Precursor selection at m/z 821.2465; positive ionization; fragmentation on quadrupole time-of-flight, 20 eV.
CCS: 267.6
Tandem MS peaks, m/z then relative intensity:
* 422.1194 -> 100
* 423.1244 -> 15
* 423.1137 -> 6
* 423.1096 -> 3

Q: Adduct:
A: [2M+Na]+
Q: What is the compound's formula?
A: C17H17N7O5
Q: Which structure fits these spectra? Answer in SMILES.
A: Cn1cc(-c2nc(C3COCCN3C(=O)Nc3cccc([N+](=O)[O-])c3)no2)cn1
